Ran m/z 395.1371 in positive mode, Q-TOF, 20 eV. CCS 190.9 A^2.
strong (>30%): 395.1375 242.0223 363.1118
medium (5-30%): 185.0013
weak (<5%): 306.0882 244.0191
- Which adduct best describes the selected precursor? [M+H]+
- Which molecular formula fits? C19H23ClN2O5
- Annotated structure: C1C2CC3CN(C(=O)c4cc(Cl)c(OCC(N)=O)c(OC)c4)C(C13)C2OC
